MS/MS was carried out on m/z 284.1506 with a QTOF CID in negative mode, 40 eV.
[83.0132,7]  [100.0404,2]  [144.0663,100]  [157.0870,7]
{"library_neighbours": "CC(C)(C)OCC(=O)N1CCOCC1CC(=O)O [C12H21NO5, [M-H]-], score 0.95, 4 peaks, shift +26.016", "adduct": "[M-H]-", "formula": "C14H23NO5", "precursor_ion": "C14H22NO5-", "groups": "carboxylic acid, amide, morpholine", "smiles": "O=C(O)CC1COCCN1C(=O)COC1CCCCC1"}
